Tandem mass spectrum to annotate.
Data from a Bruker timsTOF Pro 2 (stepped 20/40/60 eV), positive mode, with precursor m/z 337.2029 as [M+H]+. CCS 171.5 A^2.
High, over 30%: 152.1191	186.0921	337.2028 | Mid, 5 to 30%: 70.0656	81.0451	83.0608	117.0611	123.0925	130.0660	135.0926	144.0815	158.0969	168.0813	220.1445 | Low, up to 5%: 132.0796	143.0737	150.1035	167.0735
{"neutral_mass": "336.1950", "precursor_ion": "C20H25N4O+", "fragments": "186.0921 C12H12NO+; 168.0813 C12H10N+; 152.1191 C8H14N3+; 144.0815 C10H10N+; 130.0660 C9H8N+", "diagnostic_ions": "130.0660 = indolylmethyl (quinolinium)", "formula": "C20H24N4O", "rdbe": "11", "groups": "amide; benzene ring; indole; piperidine; pyrazole", "smiles": "O=C(CCCc1c[nH]c2ccccc12)N1CCCC(c2ccn[nH]2)C1"}
